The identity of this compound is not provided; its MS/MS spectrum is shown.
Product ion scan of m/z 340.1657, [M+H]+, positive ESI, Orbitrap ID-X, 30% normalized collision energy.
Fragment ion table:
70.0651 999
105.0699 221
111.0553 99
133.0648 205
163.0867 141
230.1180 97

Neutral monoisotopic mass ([M+H]+): 340.1657 - 1.0073 = 339.1584 Da
Formula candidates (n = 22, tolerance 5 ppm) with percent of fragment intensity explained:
C19H21N3O3 +0.4 ppm, 100%
C12H21N9OS -1.6 ppm, 100%
C14H22ClN7O +2.9 ppm, 100%
C16H22FN3O4 -3.0 ppm, 100%
Rather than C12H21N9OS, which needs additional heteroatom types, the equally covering C19H21N3O3 is selected (+0.4 ppm, RDBE 11).
Given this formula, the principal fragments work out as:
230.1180 C14H16NO2+, loss of C5H6N2O
163.0867 C9H11N2O+, loss of C10H11NO2
133.0648 C9H9O+, loss of C10H13N3O2
111.0553 C5H7N2O+, loss of C14H15NO2
105.0699 C8H9+, loss of C11H13N3O3
70.0651 C4H8N+, loss of C15H14N2O3; pyrrolinium (proline/pyrrolidine immonium)
Fragment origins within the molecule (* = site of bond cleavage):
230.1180 *C1CCN(C(=O)C2Cc3ccccc3CO2)C1
163.0867 *CCC(C*)Oc1ccc(C)nn1
133.0648 *C1Cc2ccccc2CO1
111.0553 *Oc1ccc(C)nn1
Pretty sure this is Cc1ccc(OC2CCN(C(=O)C3Cc4ccccc4CO3)C2)nn1 - formula checks out as C19H21N3O3.
